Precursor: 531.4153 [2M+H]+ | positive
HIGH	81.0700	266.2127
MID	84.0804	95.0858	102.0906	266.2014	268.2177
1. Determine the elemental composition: C16H27NO2
2. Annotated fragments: 266.2127 C16H28NO2+, 102.0906 C5H12NO+, 95.0858 C7H11+, 84.0804 C5H10N+, 81.0700 C6H9+
3. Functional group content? amide; alcohol; pyrrolidine
4. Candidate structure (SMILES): CC1CN(C(=O)C2CCC3CCCCC3C2)CC1O
5. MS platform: Bruker timsTOF Pro 2
6. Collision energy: 60 eV
7. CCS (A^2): 236.4
